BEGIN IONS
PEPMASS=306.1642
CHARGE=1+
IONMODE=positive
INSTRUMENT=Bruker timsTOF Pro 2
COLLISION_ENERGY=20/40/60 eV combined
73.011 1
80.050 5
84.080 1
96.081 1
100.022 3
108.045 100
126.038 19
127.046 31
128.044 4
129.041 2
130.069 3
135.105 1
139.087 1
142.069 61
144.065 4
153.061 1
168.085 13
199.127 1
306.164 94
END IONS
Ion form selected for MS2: [M+H]+. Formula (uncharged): C16H23N3OS. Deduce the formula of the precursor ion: C16H24N3OS+. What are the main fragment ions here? 168.085 C9H14NS+; 142.069 C7H12NS+; 127.046 C6H9NS+; 126.038 C6H8NS+; 108.045 C6H6NO+. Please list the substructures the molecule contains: amide, thiazole. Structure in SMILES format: Cc1nc(C(C)C)sc1C(C)N(C)C(=O)c1cc[nH]c1C.
